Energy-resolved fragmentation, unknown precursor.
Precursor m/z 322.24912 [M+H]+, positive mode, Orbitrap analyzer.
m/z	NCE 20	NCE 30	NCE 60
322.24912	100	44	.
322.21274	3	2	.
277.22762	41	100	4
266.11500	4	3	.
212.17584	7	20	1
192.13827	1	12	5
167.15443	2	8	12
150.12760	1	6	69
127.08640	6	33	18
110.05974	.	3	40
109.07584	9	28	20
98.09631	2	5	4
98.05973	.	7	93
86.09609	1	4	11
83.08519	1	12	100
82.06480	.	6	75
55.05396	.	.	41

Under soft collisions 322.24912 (C18H32N3O2+) leads; under hard collisions 83.08519 (C6H11+) leads.
FRAGMENTS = 277.22762 C17H29N2O+; 212.17584 C11H22N3O+; 192.13827 C12H18NO+; 167.15443 C10H19N2+; 150.12760 C10H16N+; 127.08640 C6H11N2O+; 110.05974 C6H8NO+; 109.07584 C6H9N2+
FORMULA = C18H31N3O2
SMILES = NC(=O)C1(N2CCCCC2)CCN(C(=O)C2CCCCC2)CC1
NAME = 1'-(cyclohexylcarbonyl)-1,4'-bipiperidine-4'-carboxamide
